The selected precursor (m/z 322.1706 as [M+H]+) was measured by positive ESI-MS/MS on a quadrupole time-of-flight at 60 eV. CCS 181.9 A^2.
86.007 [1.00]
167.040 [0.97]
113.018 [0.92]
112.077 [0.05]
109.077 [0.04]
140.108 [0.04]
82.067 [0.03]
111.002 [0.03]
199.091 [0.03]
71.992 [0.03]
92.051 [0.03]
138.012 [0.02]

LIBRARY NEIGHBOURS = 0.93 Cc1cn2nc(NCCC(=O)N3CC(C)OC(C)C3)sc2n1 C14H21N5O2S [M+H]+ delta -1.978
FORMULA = C15H23N5OS
FRAGMENTS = 167.040 C6H7N4S+, 112.077 C6H10NO+, 109.077 C6H9N2+
SMILES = Cc1cn2nc(N3CCC(N4CCOC(C)C4)CC3)sc2n1
